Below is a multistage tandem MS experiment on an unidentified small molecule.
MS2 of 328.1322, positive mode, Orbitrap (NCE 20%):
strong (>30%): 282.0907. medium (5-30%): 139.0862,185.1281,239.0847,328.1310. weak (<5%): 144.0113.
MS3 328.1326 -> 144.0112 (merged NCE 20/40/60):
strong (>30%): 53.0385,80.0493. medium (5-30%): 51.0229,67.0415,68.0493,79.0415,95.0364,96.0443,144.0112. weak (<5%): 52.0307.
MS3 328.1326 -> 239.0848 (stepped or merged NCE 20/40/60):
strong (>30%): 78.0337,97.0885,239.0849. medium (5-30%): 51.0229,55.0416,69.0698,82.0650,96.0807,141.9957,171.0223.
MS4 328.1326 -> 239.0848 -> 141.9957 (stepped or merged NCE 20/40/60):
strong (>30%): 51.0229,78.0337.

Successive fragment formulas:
C14H22N3O4S+ -(C9H16N2O2)-> C5H6NO2S+
C14H22N3O4S+ -(C3H7NO2)-> C11H15N2O2S+ -(C6H11N)-> C5H4NO2S+
ADDUCT: [M+H]+
FORMULA: C14H21N3O4S
SMILES: CCOC(=O)NCC1CCN(S(=O)(=O)c2cccnc2)CC1
